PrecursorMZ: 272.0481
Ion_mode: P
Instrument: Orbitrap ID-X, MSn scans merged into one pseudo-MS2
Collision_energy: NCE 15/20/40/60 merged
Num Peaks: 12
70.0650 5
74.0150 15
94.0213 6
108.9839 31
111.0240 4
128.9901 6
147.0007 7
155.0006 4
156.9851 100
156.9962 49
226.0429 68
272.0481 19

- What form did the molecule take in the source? [M+H]+
- Neutral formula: C12H11ClFNO3
- Can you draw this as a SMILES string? O=C(O)C1CCCN1C(=O)c1cccc(F)c1Cl
- Identify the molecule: (2R)-1-(2-chloro-3-fluorobenzoyl)pyrrolidine-2-carboxylic acid
